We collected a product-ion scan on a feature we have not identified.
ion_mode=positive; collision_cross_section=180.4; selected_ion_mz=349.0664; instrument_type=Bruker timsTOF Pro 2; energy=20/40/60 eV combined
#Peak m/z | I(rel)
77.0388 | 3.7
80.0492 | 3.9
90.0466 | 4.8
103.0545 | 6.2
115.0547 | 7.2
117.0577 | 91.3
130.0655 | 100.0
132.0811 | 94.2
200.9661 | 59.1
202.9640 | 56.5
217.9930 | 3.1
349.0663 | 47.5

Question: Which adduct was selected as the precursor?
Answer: [M+H]+
Question: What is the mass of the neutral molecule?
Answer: 348.0586
Question: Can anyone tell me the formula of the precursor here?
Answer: C15H18BrN4O+
Question: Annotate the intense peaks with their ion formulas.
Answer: 132.0811 C9H10N+; 130.0655 C9H8N+; 117.0577 C8H7N+
Question: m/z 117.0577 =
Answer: C8H7N+
Question: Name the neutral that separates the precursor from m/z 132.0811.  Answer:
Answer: C6H8BrN3O
Question: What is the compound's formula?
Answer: C15H17BrN4O
Question: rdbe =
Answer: 9
Question: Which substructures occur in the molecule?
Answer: amide; pyridine; pyrazole; aryl bromide
Question: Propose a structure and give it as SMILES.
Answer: Cc1c(Br)c(C(=O)NC(c2cccnc2)C2CC2)nn1C
